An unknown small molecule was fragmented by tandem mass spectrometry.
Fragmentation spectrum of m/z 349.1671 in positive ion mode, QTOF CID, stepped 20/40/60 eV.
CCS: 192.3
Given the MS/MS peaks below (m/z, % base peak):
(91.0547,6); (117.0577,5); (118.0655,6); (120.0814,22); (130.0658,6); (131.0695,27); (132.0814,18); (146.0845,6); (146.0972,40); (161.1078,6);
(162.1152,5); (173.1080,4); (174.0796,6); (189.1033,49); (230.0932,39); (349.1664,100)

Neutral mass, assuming [M+H]+: 349.1671 - 1.0073 = 348.1598 Da.
A 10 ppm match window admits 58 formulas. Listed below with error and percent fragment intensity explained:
C11H22FN8O2P +3.1 ppm, 100%
C20H20N4O2 +3.4 ppm, 98%
C10H18F2N10O2 +4.6 ppm, 100%
Result: C20H20N4O2 (+3.4 ppm, RDBE 13). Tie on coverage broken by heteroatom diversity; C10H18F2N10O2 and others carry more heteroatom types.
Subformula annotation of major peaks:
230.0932 C12H12N3O2+, loss of C8H9N
189.1033 C11H13N2O+, loss of C9H8N2O
146.0972 C10H12N+, loss of C10H9N3O2
146.0845 C9H10N2+, loss of C11H11N2O2
132.0814 C9H10N+, loss of C11H11N3O2
130.0658 C9H8N+, loss of C11H13N3O2
120.0814 C8H10N+, loss of C12H11N3O2
Substructure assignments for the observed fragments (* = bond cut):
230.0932 *NC(=O)C(=O)N1CCN(C)c2ccccc2C1
189.1033 *C(=O)N1CCN(C)c2ccccc2C1
146.0972 *CCN(C)c1ccccc1C*
146.0845 *N1CCN(*)c2ccccc2C1
Output: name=N-[4-(cyanomethyl)phenyl]-2-(1-methyl-2,3,4,5-tetrahydro-1H-1,4-benzodiazepin-4-yl)-2-oxoacetamide; formula=C20H20N4O2; smiles=CN1CCN(C(=O)C(=O)Nc2ccc(CC#N)cc2)Cc2ccccc21
